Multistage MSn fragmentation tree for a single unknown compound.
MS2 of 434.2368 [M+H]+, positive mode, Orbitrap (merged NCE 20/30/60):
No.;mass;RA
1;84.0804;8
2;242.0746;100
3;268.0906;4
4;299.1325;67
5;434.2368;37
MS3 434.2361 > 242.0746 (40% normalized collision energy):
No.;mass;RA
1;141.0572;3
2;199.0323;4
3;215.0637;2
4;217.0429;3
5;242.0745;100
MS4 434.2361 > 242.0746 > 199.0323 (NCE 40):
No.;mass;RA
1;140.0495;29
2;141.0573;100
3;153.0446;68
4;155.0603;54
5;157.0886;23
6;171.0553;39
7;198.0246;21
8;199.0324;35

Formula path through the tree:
C25H32N5S+ -(C12H20N2)-> C13H12N3S+ -(C2H5N)-> C11H7N2S+
- Write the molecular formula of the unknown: C25H31N5S
- Which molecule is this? 3-[4-METHYL-2-(4-METHYLPIPERAZIN-1-YL)QUINOLIN-6-YL]-1-[2-(3-METHYLPHENYL)ETHYL]THIOUREA
- Top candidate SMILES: Cc1cccc(CCNC(=S)Nc2ccc3nc(N4CCN(C)CC4)cc(C)c3c2)c1
